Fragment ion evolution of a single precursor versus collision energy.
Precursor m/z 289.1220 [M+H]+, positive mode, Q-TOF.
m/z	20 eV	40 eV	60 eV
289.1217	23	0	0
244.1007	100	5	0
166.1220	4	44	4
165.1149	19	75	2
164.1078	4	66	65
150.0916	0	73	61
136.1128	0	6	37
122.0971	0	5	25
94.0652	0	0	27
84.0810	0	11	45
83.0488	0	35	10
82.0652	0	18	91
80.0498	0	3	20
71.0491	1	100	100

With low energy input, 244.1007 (C11H18NO3S+) is the prominent product ion; with high energy input, 71.0491 (C4H7O+) is.
Formula: C12H20N2O4S. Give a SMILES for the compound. CC1(C(N)=O)CCN(C(=O)C2(S(C)(=O)=O)CCC2)C1.
